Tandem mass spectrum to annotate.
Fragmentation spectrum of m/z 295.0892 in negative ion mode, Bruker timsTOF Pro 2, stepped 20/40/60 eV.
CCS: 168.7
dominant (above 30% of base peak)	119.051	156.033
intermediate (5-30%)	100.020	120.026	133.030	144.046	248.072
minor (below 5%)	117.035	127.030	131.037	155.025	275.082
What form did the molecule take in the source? [M-H]-
Name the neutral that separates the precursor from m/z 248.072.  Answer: CH2FN
Elemental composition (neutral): C17H13FN2O2
Degree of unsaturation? 12
Molecular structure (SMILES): N#Cc1ccc(CNC(=O)C2COc3ccccc32)c(F)c1
